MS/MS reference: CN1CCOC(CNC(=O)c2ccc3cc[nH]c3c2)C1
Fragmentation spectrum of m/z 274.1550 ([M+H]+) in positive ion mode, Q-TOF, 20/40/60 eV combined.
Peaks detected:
89.0390 12.7, 116.0498 65.6 C8H6N+, 144.0446 100.0 C9H6NO+, 274.1551 17.9 C15H20N3O2+
